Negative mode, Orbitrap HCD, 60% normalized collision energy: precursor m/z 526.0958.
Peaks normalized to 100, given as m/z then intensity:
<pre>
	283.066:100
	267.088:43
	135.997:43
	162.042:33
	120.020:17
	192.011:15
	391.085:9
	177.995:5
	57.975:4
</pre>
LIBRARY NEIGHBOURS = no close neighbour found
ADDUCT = [M+HCOO]-
CANDIDATE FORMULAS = C23H20ClN5O3S (+0.1 ppm), C22H18F3NO8 (-1.8 ppm), C20H21ClFN5O4S (-2.3 ppm), C28H17ClFN3O2 (-3.6 ppm), C12H21F6N3O8S (+4.7 ppm); 198 CHNOPSFCl formulas within 5 ppm
FORMULA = C23H20ClN5O3S
SMILES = COc1ccc(NC(=O)CSc2nc3nccnc3c(=O)n2Cc2ccc(C)cc2)cc1Cl
